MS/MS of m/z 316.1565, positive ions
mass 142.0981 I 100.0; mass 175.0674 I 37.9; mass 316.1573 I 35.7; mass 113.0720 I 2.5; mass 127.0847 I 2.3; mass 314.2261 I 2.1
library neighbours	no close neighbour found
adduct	[M+H]+
neutral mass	315.1495
formula	C16H18FN5O
smiles	O=C1NCCN1C1CN(Cc2c[nH]nc2-c2ccccc2F)C1
instrument	Bruker timsTOF Pro 2
collision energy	20 eV
ccs	172.3
